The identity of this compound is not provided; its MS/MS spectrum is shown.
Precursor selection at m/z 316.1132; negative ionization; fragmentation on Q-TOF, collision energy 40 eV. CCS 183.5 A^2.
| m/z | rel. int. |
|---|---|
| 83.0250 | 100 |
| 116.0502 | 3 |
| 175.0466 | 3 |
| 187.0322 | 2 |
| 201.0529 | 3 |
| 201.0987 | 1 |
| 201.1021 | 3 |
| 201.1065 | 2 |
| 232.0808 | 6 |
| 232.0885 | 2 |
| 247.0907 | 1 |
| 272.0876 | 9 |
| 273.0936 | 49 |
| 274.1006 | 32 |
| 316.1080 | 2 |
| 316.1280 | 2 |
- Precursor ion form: [M-H]-
- Neutral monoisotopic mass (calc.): 317.1198
- Precursor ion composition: C16H18N3O2S-
- Fragment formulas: 274.1006 C14H16N3OS-, 272.0876 C14H14N3OS-, 175.0466 C10H9NS-
- Determine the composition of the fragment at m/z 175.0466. C10H9NS-
- Which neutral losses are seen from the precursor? C2H2O (ketene) to 274.1006
- Formula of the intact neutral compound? C16H19N3O2S
- Count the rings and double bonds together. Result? 9
- Anyone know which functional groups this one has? amide; benzene ring; thiazole
- Top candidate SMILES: CC(=O)NCCCc1ccc(-c2csc(NC(C)=O)n2)cc1
